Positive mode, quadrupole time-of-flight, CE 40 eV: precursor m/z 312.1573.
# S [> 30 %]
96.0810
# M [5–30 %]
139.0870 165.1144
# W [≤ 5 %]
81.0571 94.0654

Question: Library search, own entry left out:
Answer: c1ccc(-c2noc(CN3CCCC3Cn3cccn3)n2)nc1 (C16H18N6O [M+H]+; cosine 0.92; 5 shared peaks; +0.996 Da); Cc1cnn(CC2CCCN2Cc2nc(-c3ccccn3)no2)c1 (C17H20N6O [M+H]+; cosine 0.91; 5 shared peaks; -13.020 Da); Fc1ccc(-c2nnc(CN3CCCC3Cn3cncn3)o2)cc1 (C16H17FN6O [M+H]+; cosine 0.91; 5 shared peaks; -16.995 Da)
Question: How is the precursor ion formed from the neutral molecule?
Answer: [M+H]+
Question: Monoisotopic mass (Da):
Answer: 311.1495
Question: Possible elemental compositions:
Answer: C15H17N7O (+1.8 ppm), C14H30ClNS2 (-2.6 ppm), C11H25N3O5S (-4.7 ppm), C14H21N3O5 (+6.1 ppm); 31 CHNOPSFCl formulas within 10 ppm
Question: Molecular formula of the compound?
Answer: C15H17N7O
Question: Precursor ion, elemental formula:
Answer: C15H18N7O+
Question: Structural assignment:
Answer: c1ccc(-c2noc(CN3CCCC3Cn3cncn3)n2)nc1
